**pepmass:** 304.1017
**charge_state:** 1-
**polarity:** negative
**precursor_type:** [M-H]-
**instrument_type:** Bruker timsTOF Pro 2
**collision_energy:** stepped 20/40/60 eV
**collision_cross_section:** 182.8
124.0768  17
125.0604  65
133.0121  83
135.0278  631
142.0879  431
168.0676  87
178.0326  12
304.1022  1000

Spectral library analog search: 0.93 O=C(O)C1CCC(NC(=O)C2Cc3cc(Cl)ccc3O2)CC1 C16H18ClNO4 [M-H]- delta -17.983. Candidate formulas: C16H19NO3S (+1.4 ppm), C13H20FNO4S (-2.4 ppm), C10H20N5O2PS (+4.7 ppm), C13H18ClF2N3O (-5.5 ppm), C8H18ClF2N5O3 (+7.7 ppm); 38 CHNOPSFCl formulas within 10 ppm. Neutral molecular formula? C16H19NO3S. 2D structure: O=C(O)C1CCC(NC(=O)C2CSc3ccccc32)CC1. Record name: 4-(2,3-dihydro-1-benzothiophene-3-amido)cyclohexane-1-carboxylic acid.
